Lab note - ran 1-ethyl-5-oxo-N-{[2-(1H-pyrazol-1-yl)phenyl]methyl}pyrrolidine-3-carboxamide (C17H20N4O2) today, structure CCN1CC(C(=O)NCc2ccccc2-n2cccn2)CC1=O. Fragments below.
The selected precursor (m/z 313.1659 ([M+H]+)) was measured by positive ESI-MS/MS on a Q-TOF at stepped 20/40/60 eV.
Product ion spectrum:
# MINOR [0-5%]
77.0390 84.0449 115.1233 128.0554
# MODERATE [5-30%]
103.0548 117.0579 156.0686 256.1085 313.1664
# MAJOR [30-100%]
130.0657 157.0767
CCS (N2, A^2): 169.8
